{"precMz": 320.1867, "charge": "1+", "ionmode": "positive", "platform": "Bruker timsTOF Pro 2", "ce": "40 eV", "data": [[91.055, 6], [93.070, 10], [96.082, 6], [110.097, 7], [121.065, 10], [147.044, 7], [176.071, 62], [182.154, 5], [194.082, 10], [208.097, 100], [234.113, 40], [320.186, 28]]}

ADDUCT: [M+H]+
FORMULA: C18H25NO4
SMILES: O=C(O)c1cccc(OCCN2CCCC2C2CCCOC2)c1
